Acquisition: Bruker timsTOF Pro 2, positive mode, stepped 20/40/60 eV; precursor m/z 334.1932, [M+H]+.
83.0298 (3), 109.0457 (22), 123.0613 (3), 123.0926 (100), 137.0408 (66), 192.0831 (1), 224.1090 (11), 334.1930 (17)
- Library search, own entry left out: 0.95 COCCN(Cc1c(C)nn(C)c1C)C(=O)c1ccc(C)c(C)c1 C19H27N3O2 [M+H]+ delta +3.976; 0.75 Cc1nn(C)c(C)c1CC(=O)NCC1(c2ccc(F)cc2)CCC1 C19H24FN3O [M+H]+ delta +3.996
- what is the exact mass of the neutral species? 333.1853
- Candidate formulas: C19H28NO2P (+0.5 ppm), C18H24FN3O2 (+2.0 ppm), C17H29ClFNO2 (-3.5 ppm), C13H25ClFN7 (+4.6 ppm), C15H28FN3O2S (-8.1 ppm); 26 CHNOPSFCl formulas within 10 ppm
- Give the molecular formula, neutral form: C18H24FN3O2
- Any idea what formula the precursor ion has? C18H25FN3O2+
- Top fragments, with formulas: 224.1090 C12H15FNO2+, 137.0408 C8H6FO+, 109.0457 C7H6F+
- Structure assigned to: 3-fluoro-N-(2-methoxyethyl)-4-methyl-N-[(1,3,5-trimethyl-1H-pyrazol-4-yl)methyl]benzamide
- Any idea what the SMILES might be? COCCN(Cc1c(C)nn(C)c1C)C(=O)c1ccc(C)c(F)c1
